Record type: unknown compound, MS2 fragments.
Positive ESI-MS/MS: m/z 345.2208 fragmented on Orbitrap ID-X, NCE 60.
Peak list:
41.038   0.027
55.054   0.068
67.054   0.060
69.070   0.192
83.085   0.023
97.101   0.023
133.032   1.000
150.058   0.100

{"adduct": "[M+H]+", "formula": "C17H32N2O3S", "smiles": "CCCCC1CCC(CNC(=O)NCC2CCS(=O)(=O)C2)CC1"}
